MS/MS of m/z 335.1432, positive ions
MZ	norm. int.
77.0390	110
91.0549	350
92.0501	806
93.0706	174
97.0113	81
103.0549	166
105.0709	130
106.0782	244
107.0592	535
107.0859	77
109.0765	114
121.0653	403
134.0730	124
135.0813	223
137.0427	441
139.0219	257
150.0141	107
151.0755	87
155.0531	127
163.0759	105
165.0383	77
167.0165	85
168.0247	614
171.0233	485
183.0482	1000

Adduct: [M+H]+
Candidate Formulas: C17H22N2O3S (+2.4 ppm), C22H19FO2 (-2.9 ppm), C14H18N6O4 (-9.1 ppm); 63 CHNOPSFCl formulas within 10 ppm
Formula: C17H22N2O3S
Precursor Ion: C17H23N2O3S+
Fragments: 183.0482 C9H11O2S+, 168.0247 C8H8O2S+, 92.0501 C6H6N+
Smiles: CCOc1ccc(C(C)C)cc1S(=O)(=O)NCc1ccccn1
Name: 2-ethoxy-5-(propan-2-yl)-N-[(pyridin-2-yl)methyl]benzene-1-sulfonamide
Instrument: Bruker timsTOF Pro 2
Collision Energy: 40 eV
Ccs: 182.5
